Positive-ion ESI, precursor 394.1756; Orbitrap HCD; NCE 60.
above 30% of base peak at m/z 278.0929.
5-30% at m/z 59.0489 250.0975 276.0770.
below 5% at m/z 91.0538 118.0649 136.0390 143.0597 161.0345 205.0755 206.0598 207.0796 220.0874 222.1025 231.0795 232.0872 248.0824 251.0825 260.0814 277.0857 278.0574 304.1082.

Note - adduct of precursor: [M+H]+
Which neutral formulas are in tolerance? C22H23N3O4 (-1.4 ppm), C15H23N9O2S (-3.1 ppm), C15H29ClN5O3P (-3.4 ppm), C21H26F2NO2P (+3.6 ppm); 47 CHNOPSFCl formulas within 5 ppm
Give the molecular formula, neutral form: C22H23N3O4
Main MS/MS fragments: 304.1082 C18H14N3O2+; 278.0929 C16H12N3O2+; 276.0770 C16H10N3O2+; 250.0975 C15H12N3O+; 59.0489 C3H7O+
Any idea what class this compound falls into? Organoheterocyclic compounds > Diazanaphthalenes > Benzodiazines
Propose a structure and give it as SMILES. C#Cc1cccc(Nc2ncnc3cc(OCCOC)c(OCCOC)cc23)c1
Give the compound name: Erlotinib
